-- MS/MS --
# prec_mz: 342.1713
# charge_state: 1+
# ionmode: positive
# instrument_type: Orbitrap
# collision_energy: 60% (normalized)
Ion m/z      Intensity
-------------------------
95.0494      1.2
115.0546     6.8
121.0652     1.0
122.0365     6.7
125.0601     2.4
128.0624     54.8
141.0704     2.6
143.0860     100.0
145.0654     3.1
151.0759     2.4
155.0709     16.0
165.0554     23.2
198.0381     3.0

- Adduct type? [M+H]+
- Proposed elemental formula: C20H23NO4
- Suggested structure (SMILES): COc1cc(OC)cc(C(=O)NCC2(O)CCc3ccccc3C2)c1
